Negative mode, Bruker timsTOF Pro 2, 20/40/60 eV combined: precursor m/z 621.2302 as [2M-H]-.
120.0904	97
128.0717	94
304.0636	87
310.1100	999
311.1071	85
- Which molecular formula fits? C15H21NO4S
- Identify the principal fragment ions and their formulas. 128.0717 C6H10NO2-
- Ring/double-bond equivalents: 6
- Structure, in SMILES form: O=S(=O)(Cc1c(C)cccc1C)N(CC(=O)O)CC1CC1
